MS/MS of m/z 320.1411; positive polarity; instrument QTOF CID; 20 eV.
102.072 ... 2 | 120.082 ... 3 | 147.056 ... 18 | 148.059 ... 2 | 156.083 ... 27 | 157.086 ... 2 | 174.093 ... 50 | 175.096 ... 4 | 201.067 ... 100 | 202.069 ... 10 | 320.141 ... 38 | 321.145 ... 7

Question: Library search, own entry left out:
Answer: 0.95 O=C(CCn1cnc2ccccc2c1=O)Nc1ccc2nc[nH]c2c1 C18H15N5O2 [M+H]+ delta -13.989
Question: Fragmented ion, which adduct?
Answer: [M+H]+
Question: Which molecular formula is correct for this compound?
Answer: C16H18FN3O3
Question: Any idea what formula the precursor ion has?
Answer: C16H19FN3O3+
Question: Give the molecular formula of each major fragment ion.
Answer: 174.093 C8H13FNO2+, 156.083 C8H11FNO+, 147.056 C8H7N2O+
Question: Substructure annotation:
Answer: amide; alcohol; benzene ring; pyrrolidine; pyrimidine
Question: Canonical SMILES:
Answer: c1nc2ccccc2c(=O)n1CCC(=O)N1CC(F)CC1CO
